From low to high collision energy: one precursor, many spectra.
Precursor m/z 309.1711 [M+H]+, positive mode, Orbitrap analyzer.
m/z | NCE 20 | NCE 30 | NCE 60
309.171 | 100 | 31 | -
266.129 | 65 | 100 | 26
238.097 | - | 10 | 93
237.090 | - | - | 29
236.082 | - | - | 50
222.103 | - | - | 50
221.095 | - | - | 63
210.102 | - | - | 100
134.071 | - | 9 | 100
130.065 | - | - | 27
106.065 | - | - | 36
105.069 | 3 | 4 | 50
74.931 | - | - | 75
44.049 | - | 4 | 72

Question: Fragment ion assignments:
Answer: 266.129 C16H16N3O+; 238.097 C14H12N3O+; 237.090 C14H11N3O+; 236.082 C14H10N3O+; 222.103 C14H12N3+; 221.095 C14H11N3+; 210.102 C13H12N3+; 105.069 C8H9+
Question: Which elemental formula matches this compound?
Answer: C18H20N4O
Question: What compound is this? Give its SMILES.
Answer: CCOc1ccccc1-c1c(C#N)c(N)nc2c1CN(C)CC2
